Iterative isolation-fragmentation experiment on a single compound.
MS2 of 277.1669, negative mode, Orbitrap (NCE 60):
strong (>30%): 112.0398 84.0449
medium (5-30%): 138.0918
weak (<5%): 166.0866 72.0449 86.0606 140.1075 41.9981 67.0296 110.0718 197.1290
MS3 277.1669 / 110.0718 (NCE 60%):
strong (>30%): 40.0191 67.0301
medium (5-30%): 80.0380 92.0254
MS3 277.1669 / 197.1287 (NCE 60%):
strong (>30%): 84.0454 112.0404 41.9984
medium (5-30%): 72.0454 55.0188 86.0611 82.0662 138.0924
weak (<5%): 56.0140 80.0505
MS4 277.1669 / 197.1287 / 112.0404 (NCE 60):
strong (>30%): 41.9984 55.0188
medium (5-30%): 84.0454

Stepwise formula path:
C14H21N4O2-, minus C9H13NO2 gives C5H8N3-
C14H21N4O2-, minus C4H4N2 gives C10H17N2O2-, minus C5H11N gives C5H6NO2-
Adduct	[M-H]-
Formula	C14H22N4O2
Smiles	CN(Cc1ccn[nH]1)C(=O)CCC(=O)NC1CCCC1
